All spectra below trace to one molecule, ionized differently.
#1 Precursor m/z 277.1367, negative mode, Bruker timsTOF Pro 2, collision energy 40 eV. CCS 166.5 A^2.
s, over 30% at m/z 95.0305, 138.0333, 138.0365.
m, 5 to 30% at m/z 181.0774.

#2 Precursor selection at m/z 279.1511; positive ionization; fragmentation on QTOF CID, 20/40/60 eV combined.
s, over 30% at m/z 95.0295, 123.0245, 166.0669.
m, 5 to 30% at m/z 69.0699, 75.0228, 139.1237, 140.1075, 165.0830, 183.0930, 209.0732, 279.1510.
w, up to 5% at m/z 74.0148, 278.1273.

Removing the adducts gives 278.1440 from 277.1367 as [M-H]-, 278.1438 from 279.1511 as [M+H]+.
- Formula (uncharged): C15H19FN2O2
- Major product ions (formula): from the [M+H]+ precursor, 166.0669 C9H9FNO+; 140.1075 C8H14NO+; 123.0245 C7H4FO+; 95.0295 C6H4F+; 69.0699 C5H9+
- Molecular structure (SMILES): C(CNC(=O)c1ccc(F)cc1)NC(=O)C(C)(C)C=C
